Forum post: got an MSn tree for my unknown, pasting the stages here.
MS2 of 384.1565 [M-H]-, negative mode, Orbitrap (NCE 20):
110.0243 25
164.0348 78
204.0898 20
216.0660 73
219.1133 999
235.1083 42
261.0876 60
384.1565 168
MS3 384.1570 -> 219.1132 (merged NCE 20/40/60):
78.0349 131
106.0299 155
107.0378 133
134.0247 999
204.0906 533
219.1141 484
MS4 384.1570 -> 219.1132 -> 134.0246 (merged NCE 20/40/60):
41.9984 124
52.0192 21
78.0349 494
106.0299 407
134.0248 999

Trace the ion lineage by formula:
C20H22N3O5- -(C8H7NO3)-> C12H15N2O2- -(C5H11N)-> C7H4NO2-
{"formula": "C20H23N3O5", "smiles": "c1ccc(C(=O)NC(C)C(=O)N2CCCC2C(=O)Nc2ccc(OC)cc2)o1"}
